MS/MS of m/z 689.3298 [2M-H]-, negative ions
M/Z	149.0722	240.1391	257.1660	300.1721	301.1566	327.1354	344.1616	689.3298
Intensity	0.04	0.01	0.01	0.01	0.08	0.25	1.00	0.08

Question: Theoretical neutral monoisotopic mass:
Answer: 345.1689
Question: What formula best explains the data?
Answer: C18H23N3O4
Question: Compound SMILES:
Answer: NC(=O)NCc1ccc(C(=O)N2C(C(=O)O)CC3CCCCC32)cc1
Question: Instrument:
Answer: Bruker timsTOF Pro 2
Question: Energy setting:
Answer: stepped 20/40/60 eV
Question: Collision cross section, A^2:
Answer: 255.2
